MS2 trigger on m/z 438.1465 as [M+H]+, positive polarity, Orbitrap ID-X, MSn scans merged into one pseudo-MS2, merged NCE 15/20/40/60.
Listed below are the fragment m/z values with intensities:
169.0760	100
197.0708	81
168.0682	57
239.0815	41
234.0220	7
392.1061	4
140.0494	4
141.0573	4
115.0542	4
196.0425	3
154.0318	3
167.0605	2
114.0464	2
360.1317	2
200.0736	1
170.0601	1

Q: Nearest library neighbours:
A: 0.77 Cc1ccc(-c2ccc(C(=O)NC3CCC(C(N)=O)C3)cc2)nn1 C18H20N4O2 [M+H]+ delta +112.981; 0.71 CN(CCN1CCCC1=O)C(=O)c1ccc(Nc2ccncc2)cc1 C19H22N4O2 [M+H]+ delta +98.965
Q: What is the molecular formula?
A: C23H23N3O4S
Q: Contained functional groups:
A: ester, amide, lactam, aniline nitrogen, benzene ring, thiophene
Q: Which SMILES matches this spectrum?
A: C1(CC(=O)Nc2sc(C)c(C)c2C(=O)OCC)Nc2cccc3cccc(c23)NC1=O
